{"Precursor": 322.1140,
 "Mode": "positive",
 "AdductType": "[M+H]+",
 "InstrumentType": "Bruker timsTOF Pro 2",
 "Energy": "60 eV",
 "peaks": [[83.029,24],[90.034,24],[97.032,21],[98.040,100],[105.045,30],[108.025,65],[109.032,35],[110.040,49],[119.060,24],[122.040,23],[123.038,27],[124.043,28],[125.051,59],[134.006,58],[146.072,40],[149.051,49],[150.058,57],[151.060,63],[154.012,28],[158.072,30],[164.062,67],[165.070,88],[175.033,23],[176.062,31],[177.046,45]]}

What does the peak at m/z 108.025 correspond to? C6H3FN+. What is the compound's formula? C14H16FN5OS. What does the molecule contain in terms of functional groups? amide; thioether; benzene ring; aryl fluoride. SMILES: C=C(C)CSCC(=O)Nc1cc(-n2nnnc2C)ccc1F.
